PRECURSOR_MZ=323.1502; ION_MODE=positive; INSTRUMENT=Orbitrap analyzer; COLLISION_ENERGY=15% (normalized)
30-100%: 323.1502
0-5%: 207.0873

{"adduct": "[M+H]+", "formula": "C18H18N4O2", "rdbe": "12", "smiles": "CN(C(=O)c1cc(=O)[nH]c2ncn(C)c12)C1Cc2ccccc2C1"}
